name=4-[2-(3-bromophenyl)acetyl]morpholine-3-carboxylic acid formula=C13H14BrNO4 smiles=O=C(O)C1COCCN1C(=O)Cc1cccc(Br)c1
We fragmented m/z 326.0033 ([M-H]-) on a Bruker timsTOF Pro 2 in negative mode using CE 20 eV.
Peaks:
{x 130.0513, rel 100, id C5H8NO3- / x 168.9659, rel 23, id C7H6Br- / x 282.0136, rel 15, id C12H13BrNO2- / x 194.9452, rel 12, id C8H4BrO- / x 326.0038, rel 9, id C13H13BrNO4- / x 212.9551, rel 6 / x 78.9189, rel 2, id Br-}
CCS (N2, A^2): 169.0
